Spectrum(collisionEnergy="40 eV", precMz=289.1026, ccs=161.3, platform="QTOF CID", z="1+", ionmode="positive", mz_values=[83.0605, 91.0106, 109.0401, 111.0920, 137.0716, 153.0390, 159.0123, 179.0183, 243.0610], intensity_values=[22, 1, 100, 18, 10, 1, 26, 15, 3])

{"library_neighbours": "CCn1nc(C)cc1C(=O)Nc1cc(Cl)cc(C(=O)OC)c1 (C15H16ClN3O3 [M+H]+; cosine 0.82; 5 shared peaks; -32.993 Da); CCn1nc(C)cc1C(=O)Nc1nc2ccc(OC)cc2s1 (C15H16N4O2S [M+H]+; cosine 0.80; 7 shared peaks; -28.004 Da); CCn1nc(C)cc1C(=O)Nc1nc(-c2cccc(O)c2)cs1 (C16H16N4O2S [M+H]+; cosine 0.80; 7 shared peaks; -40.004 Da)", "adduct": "[M+H]+", "neutral_mass": "288.0946", "formula": "C10H11F3N6O", "precursor_ion": "C10H12F3N6O+", "rdbe": "7", "smiles": "C(C)n1nc(C)cc1C(=O)Nc1nnc(C(F)(F)F)[nH]1", "name": "1-ethyl-3-methyl-N-[5-(trifluoromethyl)-4H-1,2,4-triazol-3-yl]-1H-pyrazole-5-carboxamide"}
